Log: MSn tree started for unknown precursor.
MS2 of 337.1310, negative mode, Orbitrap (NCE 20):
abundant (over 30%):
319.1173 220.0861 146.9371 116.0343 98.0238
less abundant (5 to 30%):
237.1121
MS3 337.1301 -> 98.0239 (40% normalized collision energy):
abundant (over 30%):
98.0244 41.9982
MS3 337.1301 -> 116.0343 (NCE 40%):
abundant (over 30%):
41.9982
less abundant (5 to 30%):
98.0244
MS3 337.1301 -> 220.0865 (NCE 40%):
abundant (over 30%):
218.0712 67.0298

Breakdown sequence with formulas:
C18H17N4O3- -(C14H13N3O)-> C4H4NO2-
C18H17N4O3- -(C4H7NO3)-> C14H10N3-
1. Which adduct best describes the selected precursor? [M-H]-
2. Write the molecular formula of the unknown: C18H18N4O3
3. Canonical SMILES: O=C(CCC(=O)O)N1CCc2[nH]cnc2C1c1cccc2[nH]ccc12
